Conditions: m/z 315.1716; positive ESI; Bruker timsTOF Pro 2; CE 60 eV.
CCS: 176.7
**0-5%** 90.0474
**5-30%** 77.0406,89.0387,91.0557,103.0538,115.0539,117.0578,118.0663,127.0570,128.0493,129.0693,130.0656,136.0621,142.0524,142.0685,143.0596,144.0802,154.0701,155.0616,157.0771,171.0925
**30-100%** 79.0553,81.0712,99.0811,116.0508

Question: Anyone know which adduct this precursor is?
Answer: [M+H]+
Question: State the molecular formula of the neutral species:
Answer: C18H22N2O3
Question: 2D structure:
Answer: CC1(C(=O)N2CCOC(c3cccc(C#N)c3)C2)CCCOC1
Question: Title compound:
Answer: 3-[4-(3-methyloxane-3-carbonyl)morpholin-2-yl]benzonitrile
